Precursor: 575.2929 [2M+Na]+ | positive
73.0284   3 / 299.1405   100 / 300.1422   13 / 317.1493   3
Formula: C12H24N2O3S
Smiles: C1CN(S(=O)(=O)N2CCCCCC2)CC(C)(C)O1
Instrument: Bruker timsTOF Pro 2
Collision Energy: 40 eV
Ccs: 236.8
